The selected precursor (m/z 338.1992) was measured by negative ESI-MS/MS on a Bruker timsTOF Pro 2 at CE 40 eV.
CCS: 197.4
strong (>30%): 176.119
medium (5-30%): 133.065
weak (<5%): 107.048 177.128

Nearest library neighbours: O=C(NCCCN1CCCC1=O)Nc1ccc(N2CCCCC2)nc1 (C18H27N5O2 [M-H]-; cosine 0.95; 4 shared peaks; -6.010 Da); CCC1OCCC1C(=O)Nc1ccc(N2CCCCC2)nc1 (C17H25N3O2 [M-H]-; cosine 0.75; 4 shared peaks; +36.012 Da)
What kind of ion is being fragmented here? [M-H]-
Neutral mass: 339.2059
Which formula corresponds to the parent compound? C19H25N5O
Deduced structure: CC(NCC(=O)Nc1ccc(N2CCCCC2)nc1)c1ccncc1
